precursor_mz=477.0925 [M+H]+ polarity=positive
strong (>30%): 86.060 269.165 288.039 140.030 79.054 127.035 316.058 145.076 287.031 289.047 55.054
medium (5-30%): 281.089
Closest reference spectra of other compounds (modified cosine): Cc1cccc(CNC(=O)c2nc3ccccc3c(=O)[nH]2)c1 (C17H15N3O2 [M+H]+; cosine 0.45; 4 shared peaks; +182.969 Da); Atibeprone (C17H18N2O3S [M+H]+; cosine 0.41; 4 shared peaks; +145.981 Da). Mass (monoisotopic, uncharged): 476.0852. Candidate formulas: C25H15ClF2N4O2 (+0.1 ppm), C19H15F6N4O2P (+3.2 ppm), C21H23ClF2O6S (-4.1 ppm); 241 CHNOPSFCl formulas within 5 ppm. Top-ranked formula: C25H15ClF2N4O2. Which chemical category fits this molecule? Benzazepines. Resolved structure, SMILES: c1nc(Nc2ccc(C(=O)O)cc2)nc2c1CN=C(c1c(F)cccc1F)c1cc(Cl)ccc1-2. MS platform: Orbitrap ID-X. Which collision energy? NCE 60%.
